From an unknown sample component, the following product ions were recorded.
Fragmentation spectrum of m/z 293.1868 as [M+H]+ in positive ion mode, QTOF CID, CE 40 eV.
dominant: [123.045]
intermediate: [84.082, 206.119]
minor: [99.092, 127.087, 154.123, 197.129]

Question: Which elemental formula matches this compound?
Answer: C16H24N2O3
Question: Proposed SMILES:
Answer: Cc1coc(C(=O)N2CCCC(NC(=O)C(C)C)C2)c1C
